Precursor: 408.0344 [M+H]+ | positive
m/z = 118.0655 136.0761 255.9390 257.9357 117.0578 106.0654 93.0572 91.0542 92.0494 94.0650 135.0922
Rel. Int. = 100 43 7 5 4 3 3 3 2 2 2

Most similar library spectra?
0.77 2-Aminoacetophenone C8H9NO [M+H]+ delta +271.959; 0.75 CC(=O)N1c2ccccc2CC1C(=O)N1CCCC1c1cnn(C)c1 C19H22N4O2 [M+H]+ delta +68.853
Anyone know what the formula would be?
C18H15Cl2N3O2S
Formula, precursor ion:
C18H16Cl2N3O2S+
Assign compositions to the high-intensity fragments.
255.9390 C10H4Cl2NOS+; 136.0761 C8H10NO+; 118.0655 C8H8N+; 117.0578 C8H7N+; 106.0654 C7H8N+
Substructure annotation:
amide; alcohol; benzene ring; pyridine; thiazole; aryl chloride
Deduced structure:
c1(Cl)cc(-c2nc(C(=O)NC(CO)Cc3ccccn3)cs2)ccc1Cl
MS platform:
Bruker timsTOF Pro 2
Which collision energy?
40 eV
CCS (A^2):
198.5
